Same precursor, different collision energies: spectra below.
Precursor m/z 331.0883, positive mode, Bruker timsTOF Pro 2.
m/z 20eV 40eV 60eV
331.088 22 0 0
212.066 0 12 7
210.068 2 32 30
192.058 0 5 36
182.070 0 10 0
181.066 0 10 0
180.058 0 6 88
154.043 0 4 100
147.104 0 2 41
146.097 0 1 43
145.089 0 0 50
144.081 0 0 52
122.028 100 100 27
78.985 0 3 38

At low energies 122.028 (C3H8NO2S+) dominates the spectrum; 154.043 (C8H9ClN+) does so at high energies.
Adduct: [M+H]+
Formula: C14H19ClN2O3S
Smiles: Cc1cc(Cl)cc2c1N(C(=O)CN(C)S(C)(=O)=O)CCC2
